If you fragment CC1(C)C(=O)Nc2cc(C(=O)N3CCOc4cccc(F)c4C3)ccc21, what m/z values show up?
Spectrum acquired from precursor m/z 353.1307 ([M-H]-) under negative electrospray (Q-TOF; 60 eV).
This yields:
124.033 | 22 C7H5FO- / 144.046 | 19 C9H6NO- / 145.053 | 35 C9H7NO- / 159.069 | 29 C10H9NO- / 160.076 | 30 C10H10NO- /
213.068 | 100 / 214.074 | 86 C12H10N2O2- / 229.098 | 17 C13H13N2O2-
CCS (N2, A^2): 189.6
